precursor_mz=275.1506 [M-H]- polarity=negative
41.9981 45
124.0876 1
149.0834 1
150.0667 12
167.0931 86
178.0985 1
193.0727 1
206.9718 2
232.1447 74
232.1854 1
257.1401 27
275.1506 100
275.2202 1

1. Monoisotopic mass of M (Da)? 276.1586
2. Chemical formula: C14H20N4O2
3. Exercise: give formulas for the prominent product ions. 232.1447 C13H18N3O-; 167.0931 C7H11N4O-; 41.9981 CNO-
4. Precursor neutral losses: CHNO (isocyanic acid) to 232.1447
5. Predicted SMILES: CC#CCCCC(=O)Nc1c(C(N)=O)n[nH]c1C(C)C
6. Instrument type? Orbitrap ID-X
7. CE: NCE 20%
